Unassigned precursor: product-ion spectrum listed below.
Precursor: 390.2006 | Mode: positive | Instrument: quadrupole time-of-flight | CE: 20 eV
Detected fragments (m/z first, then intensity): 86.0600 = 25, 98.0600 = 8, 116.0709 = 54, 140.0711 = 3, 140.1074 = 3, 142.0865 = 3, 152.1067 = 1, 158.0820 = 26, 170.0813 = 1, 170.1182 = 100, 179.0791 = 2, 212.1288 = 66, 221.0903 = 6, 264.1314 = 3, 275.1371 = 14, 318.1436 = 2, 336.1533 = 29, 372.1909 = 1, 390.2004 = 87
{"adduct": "[M+H]+", "formula": "C18H26F3N3O3", "rdbe": "6", "smiles": "Cc1nn(CC(F)(F)F)c(C)c1C1COCCN1C(=O)CCOCC1CC1"}
